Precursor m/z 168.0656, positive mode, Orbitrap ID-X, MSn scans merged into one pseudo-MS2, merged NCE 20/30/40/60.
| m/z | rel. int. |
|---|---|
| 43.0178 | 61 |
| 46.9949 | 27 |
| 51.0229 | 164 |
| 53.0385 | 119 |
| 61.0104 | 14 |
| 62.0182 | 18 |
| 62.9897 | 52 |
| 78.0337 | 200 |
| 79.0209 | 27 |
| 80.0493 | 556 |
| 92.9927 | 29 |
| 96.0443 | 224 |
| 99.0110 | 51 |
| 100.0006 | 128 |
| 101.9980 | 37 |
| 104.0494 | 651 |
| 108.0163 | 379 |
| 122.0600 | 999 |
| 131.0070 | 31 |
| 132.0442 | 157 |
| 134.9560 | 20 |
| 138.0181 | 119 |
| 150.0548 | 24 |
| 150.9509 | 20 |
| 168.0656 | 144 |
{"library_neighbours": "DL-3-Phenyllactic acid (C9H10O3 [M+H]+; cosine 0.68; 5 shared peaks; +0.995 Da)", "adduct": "[M+H]+", "candidate_formulas": "C8H9NO3 (+0.5 ppm), C6H11F2NS (+1.8 ppm)", "formula": "C8H9NO3", "smiles": "CC(O)(C(=O)O)c1ccccn1"}
